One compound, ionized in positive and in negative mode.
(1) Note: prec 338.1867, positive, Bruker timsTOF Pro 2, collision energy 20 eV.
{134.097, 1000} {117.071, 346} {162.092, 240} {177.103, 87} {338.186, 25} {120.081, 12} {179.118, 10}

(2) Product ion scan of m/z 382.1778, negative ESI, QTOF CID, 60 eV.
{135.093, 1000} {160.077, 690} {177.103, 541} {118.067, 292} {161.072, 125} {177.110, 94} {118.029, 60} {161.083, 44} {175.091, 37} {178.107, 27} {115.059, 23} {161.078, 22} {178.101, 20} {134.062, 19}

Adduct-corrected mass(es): 337.1794 from 338.1867 as [M+H]+, 337.1796 from 382.1778 as [M+HCOO]-.
FORMULA: C20H23N3O2
FRAGMENTS: from the [M+HCOO]- precursor, 175.091 C10H11N2O-; 161.072 C9H9N2O-; 160.077 C10H10NO-; 135.093 C8H11N2-; 118.067 C8H8N-
SMILES: CC(=O)Nc1cccc(C(C)NC(=O)NC2Cc3ccccc3C2)c1
